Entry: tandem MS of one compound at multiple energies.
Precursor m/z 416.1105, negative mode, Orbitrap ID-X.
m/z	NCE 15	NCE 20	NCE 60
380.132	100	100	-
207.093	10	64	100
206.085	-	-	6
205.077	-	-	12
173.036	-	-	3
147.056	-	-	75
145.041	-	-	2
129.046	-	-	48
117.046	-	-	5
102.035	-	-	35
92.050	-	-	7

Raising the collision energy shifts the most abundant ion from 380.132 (C20H16F2N5O-) to 207.093 (C14H11N2-).
ADDUCT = [M+Cl]-
FRAGMENTS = 380.132 C20H16F2N5O-, 207.093 C14H11N2-, 205.077 C14H9N2-, 129.046 C8H5N2-, 102.035 C7H4N-
FORMULA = C20H17F2N5O
SMILES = Cn1ncc(NC(=O)C(c2ccccc2)n2cnc3ccccc32)c1C(F)F
